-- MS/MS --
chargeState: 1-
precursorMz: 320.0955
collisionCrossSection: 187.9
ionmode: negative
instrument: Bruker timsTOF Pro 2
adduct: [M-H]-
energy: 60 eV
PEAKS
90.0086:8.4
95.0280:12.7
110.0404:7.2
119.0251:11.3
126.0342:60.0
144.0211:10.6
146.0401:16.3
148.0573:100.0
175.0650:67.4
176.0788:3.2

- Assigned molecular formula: C17H12FN5O
- Which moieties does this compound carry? amide; nitrile; benzene ring; pyridine; pyrazole; aryl fluoride
- Structure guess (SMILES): Cc1cn(-c2ccc(F)cc2)nc1C(=O)Nc1ccncc1C#N
- Identity: N-(3-cyanopyridin-4-yl)-1-(4-fluorophenyl)-4-methyl-1H-pyrazole-3-carboxamide
